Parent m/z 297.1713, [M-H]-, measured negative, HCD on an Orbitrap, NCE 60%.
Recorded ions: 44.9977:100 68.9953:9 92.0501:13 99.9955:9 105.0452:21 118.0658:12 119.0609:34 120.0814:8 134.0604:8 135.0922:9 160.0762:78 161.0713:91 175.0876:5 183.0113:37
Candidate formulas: C16H26O5 (+1.9 ppm), C14H28F2O2S (+2.6 ppm), C17H22N4O (-2.6 ppm); 10 CHNOPSFCl formulas within 5 ppm. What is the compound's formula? C17H22N4O. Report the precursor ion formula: C17H21N4O-. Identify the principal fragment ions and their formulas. 161.0713 C9H9N2O-, 160.0762 C10H10NO-, 119.0609 C7H7N2-, 105.0452 C6H5N2-, 92.0501 C6H6N-. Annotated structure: n12c(CNC(C)c3cccc(NC(C)=O)c3)cnc1CCC2.
